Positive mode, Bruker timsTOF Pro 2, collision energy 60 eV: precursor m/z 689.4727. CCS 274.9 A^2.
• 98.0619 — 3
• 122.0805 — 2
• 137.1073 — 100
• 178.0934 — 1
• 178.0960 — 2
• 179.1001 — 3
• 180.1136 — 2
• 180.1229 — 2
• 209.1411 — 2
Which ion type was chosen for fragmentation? [2M+H]+. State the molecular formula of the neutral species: C18H28N6O. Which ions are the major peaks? 137.1073 C8H13N2+. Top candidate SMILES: CN1C(=O)CC(CNCc2c[nH]nc2C(C)(C)C)C1c1cnn(C)c1.
